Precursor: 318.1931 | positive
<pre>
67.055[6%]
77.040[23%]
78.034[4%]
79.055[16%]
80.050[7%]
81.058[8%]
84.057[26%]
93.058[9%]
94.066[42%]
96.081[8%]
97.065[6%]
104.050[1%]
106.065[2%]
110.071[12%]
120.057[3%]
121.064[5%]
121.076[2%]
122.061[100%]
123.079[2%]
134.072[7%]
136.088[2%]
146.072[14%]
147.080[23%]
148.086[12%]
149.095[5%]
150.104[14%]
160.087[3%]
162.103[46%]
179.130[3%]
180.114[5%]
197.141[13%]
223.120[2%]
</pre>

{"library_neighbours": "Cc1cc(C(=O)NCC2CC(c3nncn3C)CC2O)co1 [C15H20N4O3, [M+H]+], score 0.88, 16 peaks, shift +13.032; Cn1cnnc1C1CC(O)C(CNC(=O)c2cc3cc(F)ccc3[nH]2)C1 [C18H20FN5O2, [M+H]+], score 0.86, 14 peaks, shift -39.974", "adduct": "[M+H]+", "neutral_mass": "317.1852", "formula": "C16H23N5O2", "precursor_ion": "C16H24N5O2+", "smiles": "Cc1cc(C)c(C(=O)NCC2CC(c3nncn3C)CC2O)[nH]1", "instrument": "Bruker timsTOF Pro 2", "collision_energy": "60 eV", "ccs": "178.4"}
